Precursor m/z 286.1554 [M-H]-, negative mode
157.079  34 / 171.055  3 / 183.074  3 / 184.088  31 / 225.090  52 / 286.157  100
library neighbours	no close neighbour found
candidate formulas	C11H22ClN7 (+0.5 ppm), C16H21N3O2 (-2.4 ppm), C9H21N9S (-4.8 ppm), C11H24F3N3S (-5.7 ppm); 15 CHNOPSFCl formulas within 10 ppm
formula	C16H21N3O2
rdbe	8
groups	methoxy, benzene ring, pyrimidine
smiles	CCOC1CC(Nc2ncnc3c(C)cccc23)C1OC
instrument	Bruker timsTOF Pro 2
collision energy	20/40/60 eV combined
ccs	175.1
